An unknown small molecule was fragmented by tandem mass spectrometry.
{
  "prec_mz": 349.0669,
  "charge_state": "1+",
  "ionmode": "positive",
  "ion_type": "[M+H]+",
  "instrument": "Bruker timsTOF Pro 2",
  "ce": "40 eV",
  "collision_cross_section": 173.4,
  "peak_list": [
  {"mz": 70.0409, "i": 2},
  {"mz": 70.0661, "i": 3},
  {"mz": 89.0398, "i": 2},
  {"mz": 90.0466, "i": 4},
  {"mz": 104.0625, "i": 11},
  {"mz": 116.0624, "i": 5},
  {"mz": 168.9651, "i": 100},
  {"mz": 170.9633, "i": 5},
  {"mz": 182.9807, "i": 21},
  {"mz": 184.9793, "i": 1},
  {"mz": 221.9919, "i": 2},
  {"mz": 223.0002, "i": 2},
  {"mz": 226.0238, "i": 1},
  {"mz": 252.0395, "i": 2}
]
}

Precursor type [M+H]+; M(neutral) = 349.0669 - 1.0073 = 348.0596 Da.
The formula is C15H17BrN4O (+3.0 ppm, RDBE 9).
The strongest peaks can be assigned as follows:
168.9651 C7H6Br+, loss of C8H12N4O
90.0466 C7H6+, loss of C8H12BrN4O
Structural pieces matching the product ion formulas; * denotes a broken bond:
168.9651 *Cc1cccc(Br)c1
90.0466 *Cc1cccc(*)c1
Pretty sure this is CC(C(=O)N(Cc1cccc(Br)c1)C1CC1)n1cncn1 - formula checks out as C15H17BrN4O.
